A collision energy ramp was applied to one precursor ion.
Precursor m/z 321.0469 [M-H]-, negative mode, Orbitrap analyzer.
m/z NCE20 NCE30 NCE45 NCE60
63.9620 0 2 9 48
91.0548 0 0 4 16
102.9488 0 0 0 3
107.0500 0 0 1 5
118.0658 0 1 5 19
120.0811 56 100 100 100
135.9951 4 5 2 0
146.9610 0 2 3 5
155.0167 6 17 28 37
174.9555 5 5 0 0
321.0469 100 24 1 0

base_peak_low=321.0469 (C15H14ClN2O2S-); base_peak_high=120.0811 (C8H10N-)
From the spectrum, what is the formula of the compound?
C15H15ClN2O2S
Top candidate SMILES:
CN=C(NS(=O)(=O)c1ccc(C)cc1)c1ccc(Cl)cc1
